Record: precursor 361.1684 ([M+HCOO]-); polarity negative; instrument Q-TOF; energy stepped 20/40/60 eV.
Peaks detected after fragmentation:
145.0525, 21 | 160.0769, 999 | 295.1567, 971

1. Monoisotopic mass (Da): 316.1699
2. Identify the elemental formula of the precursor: C18H22FN4O3-
3. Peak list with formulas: 295.1567 C17H19N4O-, 160.0769 C10H10NO-
4. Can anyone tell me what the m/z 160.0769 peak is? C10H10NO-
5. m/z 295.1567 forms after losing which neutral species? CH3FO2
6. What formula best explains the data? C17H21FN4O
7. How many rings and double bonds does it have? 9
8. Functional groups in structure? amide; benzene ring; aryl fluoride
9. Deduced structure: Cc1ccc(NCCNC(=O)C(C)(C)c2ccccc2F)nn1
